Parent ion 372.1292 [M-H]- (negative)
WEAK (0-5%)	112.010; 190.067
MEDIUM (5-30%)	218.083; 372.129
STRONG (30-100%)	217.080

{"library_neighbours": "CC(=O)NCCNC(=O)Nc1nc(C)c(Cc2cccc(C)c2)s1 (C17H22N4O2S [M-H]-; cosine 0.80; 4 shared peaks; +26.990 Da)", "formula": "C18H20FN5OS", "groups": "urea, benzene ring, pyrazole, thiazole", "smiles": "Cc1cccc(Cc2sc(NC(=O)Nc3cnn(CCF)c3)nc2C)c1", "instrument": "Bruker timsTOF Pro 2", "collision_energy": "20 eV", "ccs": "225.8"}
